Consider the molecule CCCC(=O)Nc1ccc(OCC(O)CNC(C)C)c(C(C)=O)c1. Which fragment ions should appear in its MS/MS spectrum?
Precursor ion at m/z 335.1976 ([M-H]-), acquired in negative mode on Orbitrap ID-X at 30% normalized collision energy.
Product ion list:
219.0889 <1.00> 176.0344 <0.68> 175.0755 <0.10> 335.1965 <0.04> 220.0966 <0.03> 234.1126 <0.02>
